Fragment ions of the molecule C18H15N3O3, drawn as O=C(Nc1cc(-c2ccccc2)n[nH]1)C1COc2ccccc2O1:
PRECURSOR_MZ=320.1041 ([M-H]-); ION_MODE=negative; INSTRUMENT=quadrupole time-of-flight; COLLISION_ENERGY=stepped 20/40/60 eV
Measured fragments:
-----
320.105	0.86 C18H14N3O3-
250.100	0.10
210.067	0.04 C12H8N3O-
184.052	0.20 C10H6N3O-
170.073	1.00 C10H8N3-
168.057	0.05 C10H6N3-
158.073	0.25 C9H8N3-
149.025	0.41 C8H5O3-
121.030	0.69 C7H5O2-
109.030	0.65 C6H5O2-
108.022	0.12 C4H2N3O-
93.035	0.87 C6H5O-
-----
CCS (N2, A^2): 181.1
